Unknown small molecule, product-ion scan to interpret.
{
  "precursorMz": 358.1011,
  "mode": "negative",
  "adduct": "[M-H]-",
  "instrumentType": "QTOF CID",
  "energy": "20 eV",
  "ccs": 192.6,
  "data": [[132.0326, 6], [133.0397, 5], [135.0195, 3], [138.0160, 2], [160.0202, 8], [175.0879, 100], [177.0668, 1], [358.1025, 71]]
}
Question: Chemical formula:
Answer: C18H15F2N3O3
Question: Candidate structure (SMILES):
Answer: CC(C)Oc1ccc(NC(=O)c2cc(-c3c(F)cccc3F)no2)cn1
